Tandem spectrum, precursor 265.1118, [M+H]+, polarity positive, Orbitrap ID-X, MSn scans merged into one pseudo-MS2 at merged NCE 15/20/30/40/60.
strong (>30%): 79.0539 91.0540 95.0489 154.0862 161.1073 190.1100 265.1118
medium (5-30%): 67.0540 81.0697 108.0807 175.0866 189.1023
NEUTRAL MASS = 264.1045
PRECURSOR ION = C12H17N4OS+
FORMULA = C12H16N4OS
RDBE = 7
SMILES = CSCc1cn(Cc2noc3c2CCCC3)nn1
NAME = 3-({4-[(methylsulfanyl)methyl]-1H-1,2,3-triazol-1-yl}methyl)-4,5,6,7-tetrahydro-1,2-benzoxazole
